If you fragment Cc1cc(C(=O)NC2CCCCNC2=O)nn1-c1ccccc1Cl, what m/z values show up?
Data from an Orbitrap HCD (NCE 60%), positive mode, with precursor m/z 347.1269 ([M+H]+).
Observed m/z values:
above 30% of base peak: 84.081 [C5H10N+], 237.042
5-30%: 56.050 [C3H6N+], 150.010, 155.060 [C10H7N2+], 156.068 [C10H8N2+], 184.063, 218.048 [C11H9ClN3+]
below 5%: 67.054 [C5H7+], 69.070 [C5H9+], 70.065 [C4H8N+], 112.076 [C6H10NO+], 129.057, 152.026, 164.026, 176.014
